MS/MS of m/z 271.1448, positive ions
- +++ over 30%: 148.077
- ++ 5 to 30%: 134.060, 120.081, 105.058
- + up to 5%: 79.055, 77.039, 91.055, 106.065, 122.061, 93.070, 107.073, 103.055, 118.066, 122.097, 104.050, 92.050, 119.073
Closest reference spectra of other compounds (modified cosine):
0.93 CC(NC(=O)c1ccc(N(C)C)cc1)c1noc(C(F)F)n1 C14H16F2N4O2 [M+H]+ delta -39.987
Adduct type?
[M+H]+
Monoisotopic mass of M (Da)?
270.1368
What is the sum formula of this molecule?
C16H18N2O2
Characteristic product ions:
77.039 = phenyl
What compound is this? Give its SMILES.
COc1ccc(NC(=O)c2ccc(N(C)C)cc2)cc1
MS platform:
Bruker timsTOF Pro 2
Which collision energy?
40 eV
Collision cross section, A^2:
165.1
